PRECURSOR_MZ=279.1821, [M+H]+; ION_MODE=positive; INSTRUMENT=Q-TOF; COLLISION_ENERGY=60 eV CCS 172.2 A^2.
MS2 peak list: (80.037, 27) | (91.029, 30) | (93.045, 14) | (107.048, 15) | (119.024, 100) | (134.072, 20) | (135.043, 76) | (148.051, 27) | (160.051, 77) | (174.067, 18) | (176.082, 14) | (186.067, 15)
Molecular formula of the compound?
C14H22N4O2
Structural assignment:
CCNC(=O)Nc1ccc(N2CC(C)OC(C)C2)nc1
